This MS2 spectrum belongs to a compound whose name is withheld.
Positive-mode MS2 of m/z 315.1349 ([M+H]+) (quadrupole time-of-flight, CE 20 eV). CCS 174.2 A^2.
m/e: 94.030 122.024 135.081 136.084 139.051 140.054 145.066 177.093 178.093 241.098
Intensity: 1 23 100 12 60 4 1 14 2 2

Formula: C17H18N2O4
Smiles: COC(=O)CC(NC(=O)c1cccnc1O)c1ccc(C)cc1
Name: methyl 3-[(2-hydroxypyridin-3-yl)formamido]-3-(4-methylphenyl)propanoate
